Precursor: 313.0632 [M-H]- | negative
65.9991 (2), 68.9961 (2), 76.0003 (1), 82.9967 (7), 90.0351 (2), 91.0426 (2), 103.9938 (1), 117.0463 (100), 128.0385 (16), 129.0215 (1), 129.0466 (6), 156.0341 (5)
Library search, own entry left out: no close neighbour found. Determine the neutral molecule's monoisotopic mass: 314.0701. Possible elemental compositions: C14H13F3N2OS (+1.3 ppm), C12H16ClN4O2P (+1.7 ppm), C15H14F3O2P (+6.8 ppm); 73 CHNOPSFCl formulas within 10 ppm. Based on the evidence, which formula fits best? C14H13F3N2OS. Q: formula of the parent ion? C14H12F3N2OS-. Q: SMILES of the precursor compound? O=C(NCC(F)(F)F)c1ccc(NCc2cccs2)cc1. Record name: 4-{[(thiophen-2-yl)methyl]amino}-N-(2,2,2-trifluoroethyl)benzamide. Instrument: Bruker timsTOF Pro 2. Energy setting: 60 eV. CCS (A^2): 176.5.
